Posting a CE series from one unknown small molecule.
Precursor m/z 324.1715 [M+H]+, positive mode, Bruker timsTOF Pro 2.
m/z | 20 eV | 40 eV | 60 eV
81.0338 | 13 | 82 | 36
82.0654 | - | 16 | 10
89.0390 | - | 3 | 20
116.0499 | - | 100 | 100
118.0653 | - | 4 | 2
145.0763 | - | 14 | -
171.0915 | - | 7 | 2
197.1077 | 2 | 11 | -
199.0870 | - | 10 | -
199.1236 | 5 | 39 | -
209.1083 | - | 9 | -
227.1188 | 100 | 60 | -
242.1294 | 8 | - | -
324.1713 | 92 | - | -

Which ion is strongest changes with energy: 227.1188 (C14H15N2O+) at the low end, 116.0499 (C8H6N+) at the high end.
FRAGMENTS: 227.1188 C14H15N2O+; 199.1236 C13H15N2+; 197.1077 C13H13N2+; 145.0763 C9H9N2+; 116.0499 C8H6N+; 89.0390 C7H5+; 82.0654 C5H8N+; 81.0338 C5H5O+
FORMULA: C19H21N3O2
SMILES: N#Cc1ccccc1CN1CCC(C(=O)NCc2ccco2)CC1
NAME: 1-[(2-cyanophenyl)methyl]-N-[(furan-2-yl)methyl]piperidine-4-carboxamide
